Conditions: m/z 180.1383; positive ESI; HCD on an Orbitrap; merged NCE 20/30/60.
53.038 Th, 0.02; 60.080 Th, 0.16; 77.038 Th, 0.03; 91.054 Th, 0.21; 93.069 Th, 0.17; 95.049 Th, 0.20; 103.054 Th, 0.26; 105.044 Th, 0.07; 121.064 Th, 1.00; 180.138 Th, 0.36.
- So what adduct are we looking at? [M]+
- What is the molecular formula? C11H18NO+
- Which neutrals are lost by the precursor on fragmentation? C3H9N (trimethylamine) to 121.064
- Biosynthetic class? Alkaloids / Tyrosine alkaloids
- Propose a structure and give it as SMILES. C[N+](C)(C)CCc1ccc(O)cc1
- Name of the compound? Candicine
- Typical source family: Rutaceae
